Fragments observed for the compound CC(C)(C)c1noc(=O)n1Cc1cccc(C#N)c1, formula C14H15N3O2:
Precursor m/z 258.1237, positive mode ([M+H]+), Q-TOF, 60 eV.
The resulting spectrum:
89.0393:100[C7H5+] 116.0502:58[C8H6N+] 90.0345:8
CCS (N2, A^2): 161.8
